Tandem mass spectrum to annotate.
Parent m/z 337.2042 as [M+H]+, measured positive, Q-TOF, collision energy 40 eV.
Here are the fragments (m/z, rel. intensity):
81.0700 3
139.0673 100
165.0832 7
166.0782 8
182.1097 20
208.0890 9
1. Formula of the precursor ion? C17H26FN4O2+
2. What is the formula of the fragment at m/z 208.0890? C10H11FN3O+
3. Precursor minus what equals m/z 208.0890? C7H15NO
4. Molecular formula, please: C17H25FN4O2
5. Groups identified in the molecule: methoxy; urea; pyridine; piperazine; aryl fluoride
6. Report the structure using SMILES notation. COC1CCCCC1NC(=O)N1CCN(c2ncccc2F)CC1
